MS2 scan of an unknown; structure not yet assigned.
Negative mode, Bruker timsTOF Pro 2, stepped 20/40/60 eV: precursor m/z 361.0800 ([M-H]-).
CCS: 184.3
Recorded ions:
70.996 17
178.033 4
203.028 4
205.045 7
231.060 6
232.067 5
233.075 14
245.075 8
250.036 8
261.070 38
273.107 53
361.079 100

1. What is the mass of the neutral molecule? 362.0871
2. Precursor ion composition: C16H17N4O2S2-
3. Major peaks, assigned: 261.070 C13H13N2O2S-, 245.075 C13H13N2OS-, 233.075 C12H13N2OS-
4. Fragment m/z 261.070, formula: C13H13N2O2S-
5. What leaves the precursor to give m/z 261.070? C3H4N2S
6. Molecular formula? C16H18N4O2S2
7. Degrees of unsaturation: 10
8. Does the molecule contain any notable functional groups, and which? amide; thiophene
9. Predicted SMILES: C=CCNC(=O)c1c(NC(=O)c2snnc2C)sc2c1CCCC2
